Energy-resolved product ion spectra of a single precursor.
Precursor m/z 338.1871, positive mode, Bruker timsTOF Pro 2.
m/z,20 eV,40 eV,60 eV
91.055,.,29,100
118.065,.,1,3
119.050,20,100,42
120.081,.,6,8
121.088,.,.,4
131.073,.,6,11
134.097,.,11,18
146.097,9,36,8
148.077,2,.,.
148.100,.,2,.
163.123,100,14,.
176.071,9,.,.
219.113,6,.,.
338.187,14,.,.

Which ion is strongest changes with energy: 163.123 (C10H15N2+) at the low end, 91.055 (C7H7+) at the high end.
1. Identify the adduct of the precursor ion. [M+H]+
2. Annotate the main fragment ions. 163.123 C10H15N2+; 146.097 C10H12N+; 134.097 C9H12N+; 131.073 C9H9N+; 119.050 C8H7O+; 91.055 C7H7+
3. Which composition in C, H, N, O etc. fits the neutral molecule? C20H23N3O2
4. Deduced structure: Cc1ccccc1C(=O)NCC(=O)N1CCN(C)c2ccccc2C1
5. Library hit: 2-methyl-N-[2-(1-methyl-2,3,4,5-tetrahydro-1H-1,4-benzodiazepin-4-yl)-2-oxoethyl]benzamide
